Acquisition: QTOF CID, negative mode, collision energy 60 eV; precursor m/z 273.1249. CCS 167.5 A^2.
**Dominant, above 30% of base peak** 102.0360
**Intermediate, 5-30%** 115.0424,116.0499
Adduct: [M-H]-
Neutral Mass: 274.1317
Formula: C15H18N2O3
Fragments: 116.0499 C8H6N-; 115.0424 C8H5N-; 102.0360 C7H4N-
Smiles: COCC1(C(=O)O)CCCN1Cc1ccc(C#N)cc1
